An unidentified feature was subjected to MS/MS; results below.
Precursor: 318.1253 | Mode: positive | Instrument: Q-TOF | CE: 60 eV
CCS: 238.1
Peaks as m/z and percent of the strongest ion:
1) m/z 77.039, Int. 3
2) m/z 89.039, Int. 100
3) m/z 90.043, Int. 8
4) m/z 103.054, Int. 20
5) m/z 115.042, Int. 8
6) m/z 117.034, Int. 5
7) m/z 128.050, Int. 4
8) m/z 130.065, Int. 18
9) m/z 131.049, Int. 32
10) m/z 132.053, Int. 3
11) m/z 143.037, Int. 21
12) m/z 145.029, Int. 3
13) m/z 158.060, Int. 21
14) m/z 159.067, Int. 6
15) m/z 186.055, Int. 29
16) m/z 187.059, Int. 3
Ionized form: [M+H]+. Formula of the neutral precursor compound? C16H16FN3O3. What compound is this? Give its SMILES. Cn1cc(C(=O)N2CC(F)CC2C(N)=O)c2ccccc2c1=O.
